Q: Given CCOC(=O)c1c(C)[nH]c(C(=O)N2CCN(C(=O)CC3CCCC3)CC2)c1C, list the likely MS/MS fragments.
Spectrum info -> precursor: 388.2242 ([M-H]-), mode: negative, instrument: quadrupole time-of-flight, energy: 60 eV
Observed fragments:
medium, 5-30% | 163.088,137.048,206.130,93.059,235.109,92.050,205.123,278.152,137.072
tall, >30% | 166.087,94.066,126.093
